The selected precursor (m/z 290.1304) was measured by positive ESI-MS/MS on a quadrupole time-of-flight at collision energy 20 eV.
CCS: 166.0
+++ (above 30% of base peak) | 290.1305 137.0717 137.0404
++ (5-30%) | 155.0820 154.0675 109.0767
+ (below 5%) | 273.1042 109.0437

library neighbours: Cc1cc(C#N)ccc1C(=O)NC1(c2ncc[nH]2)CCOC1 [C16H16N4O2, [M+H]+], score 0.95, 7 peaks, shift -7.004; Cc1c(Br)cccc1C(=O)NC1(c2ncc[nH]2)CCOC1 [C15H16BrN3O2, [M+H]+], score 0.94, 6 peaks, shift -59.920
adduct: [M+H]+
formula: C15H16FN3O2
fragments: 273.1042 C15H14FN2O2+, 154.0675 C8H9FNO+, 137.0404 C8H6FO+
smiles: Fc1cccc(C(=O)NC2(c3ncc[nH]3)CCOC2)c1C
name: 3-fluoro-N-[3-(1H-imidazol-2-yl)oxolan-3-yl]-2-methylbenzamide
